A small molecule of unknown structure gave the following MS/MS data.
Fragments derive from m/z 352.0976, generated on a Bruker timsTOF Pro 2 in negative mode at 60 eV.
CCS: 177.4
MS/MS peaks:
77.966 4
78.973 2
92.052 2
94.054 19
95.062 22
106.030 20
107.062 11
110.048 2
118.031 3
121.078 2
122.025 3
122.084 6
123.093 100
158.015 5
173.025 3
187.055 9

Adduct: [M-H]-
Formula: C15H19N3O5S
Smiles: c1(C(=O)O)ccc(OC)c(NS(=O)(=O)c2c(C)nn(CC)c2C)c1
